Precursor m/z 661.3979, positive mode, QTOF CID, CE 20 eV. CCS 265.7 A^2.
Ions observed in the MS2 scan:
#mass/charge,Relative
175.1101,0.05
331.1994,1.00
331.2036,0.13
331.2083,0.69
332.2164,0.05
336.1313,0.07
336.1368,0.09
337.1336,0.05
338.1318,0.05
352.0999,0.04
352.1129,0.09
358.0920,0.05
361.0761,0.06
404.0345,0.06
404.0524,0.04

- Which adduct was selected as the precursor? [2M+H]+
- Best-fit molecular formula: C19H26N2O3
- For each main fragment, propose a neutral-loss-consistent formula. 331.2036 C19H27N2O3+; 175.1101 C12H15O+
- What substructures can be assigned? amide; methoxy; benzene ring; piperazine
- Connectivity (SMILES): COc1ccc(C2(C(=O)N3CCN(C(C)=O)CC3)CCCC2)cc1
